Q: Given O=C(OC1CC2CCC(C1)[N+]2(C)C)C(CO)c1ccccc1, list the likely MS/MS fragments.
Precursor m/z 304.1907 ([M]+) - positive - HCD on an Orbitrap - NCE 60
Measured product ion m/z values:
mz,intensity
138.1274,100
95.0852,13
95.0488,10
93.0695,60
91.0539,21
71.0726,9
67.0539,12
46.0649,16
